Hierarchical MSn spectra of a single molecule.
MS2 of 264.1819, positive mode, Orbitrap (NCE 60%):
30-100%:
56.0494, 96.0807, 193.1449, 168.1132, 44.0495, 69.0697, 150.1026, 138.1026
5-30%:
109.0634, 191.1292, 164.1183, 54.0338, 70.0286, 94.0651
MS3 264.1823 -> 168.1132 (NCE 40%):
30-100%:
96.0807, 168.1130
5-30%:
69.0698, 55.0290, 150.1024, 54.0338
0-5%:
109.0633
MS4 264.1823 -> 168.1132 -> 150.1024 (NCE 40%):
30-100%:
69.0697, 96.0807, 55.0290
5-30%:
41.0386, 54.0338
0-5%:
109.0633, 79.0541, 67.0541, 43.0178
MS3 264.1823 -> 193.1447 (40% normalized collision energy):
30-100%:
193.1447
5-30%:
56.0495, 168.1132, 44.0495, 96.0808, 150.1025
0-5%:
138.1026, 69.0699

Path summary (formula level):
C13H22N5O+ -(C3H5NO)-> C10H17N4+
What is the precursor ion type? [M+H]+. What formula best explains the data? C13H21N5O. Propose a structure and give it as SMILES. CCNC(=O)N1CCn2c(nnc2C2CCCC2)C1.
